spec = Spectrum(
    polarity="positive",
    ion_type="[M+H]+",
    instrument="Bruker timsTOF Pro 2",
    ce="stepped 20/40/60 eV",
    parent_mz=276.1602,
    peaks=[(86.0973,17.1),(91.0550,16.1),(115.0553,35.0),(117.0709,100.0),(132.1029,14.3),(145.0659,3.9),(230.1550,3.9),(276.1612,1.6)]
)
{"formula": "C16H21NO3", "smiles": "CC(C)CC(NC(=O)C1Cc2ccccc2C1)C(=O)O"}
